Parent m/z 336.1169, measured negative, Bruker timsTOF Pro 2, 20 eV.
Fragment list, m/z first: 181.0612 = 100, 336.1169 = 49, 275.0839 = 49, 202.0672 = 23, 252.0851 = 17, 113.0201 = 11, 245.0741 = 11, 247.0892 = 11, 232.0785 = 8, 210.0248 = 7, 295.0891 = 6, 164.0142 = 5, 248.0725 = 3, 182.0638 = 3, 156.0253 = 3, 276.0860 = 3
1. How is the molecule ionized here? [M-H]-
2. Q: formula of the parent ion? C16H16F2N3O3-
3. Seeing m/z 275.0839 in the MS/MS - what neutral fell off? C2H4FN
4. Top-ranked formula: C16H17F2N3O3
5. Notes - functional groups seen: amide; benzene ring; aryl fluoride
6. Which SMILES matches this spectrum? Cc1noc(C(NC(=O)c2cc(F)ccc2F)C2CCOCC2)n1
